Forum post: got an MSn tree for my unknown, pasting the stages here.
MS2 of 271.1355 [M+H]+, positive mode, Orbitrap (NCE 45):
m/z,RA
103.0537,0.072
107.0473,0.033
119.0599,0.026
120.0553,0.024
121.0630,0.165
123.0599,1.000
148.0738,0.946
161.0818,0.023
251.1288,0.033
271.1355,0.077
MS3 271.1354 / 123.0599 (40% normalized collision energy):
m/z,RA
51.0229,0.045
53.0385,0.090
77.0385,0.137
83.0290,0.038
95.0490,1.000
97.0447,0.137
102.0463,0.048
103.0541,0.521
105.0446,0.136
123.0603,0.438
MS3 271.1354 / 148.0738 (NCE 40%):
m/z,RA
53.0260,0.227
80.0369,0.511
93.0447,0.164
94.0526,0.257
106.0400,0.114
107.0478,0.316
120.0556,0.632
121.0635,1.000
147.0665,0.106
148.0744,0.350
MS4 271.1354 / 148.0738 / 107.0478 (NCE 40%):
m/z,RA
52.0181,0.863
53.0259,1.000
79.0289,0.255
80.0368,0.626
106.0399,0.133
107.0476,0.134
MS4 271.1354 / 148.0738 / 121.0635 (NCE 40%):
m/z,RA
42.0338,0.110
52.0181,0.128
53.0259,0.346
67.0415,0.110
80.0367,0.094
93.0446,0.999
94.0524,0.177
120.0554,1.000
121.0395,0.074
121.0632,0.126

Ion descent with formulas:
C15H16FN4+, minus C7H8N4 gives C8H8F+
C15H16FN4+, minus C8H8F gives C7H8N4+, minus C2H3N gives C5H5N3+
C15H16FN4+, minus C8H8F gives C7H8N4+, minus CHN gives C6H7N3+
Best-fit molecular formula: C15H15FN4
Proposed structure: Cc1ccc(F)c(CNc2cnc3n[nH]c(C)c3c2)c1
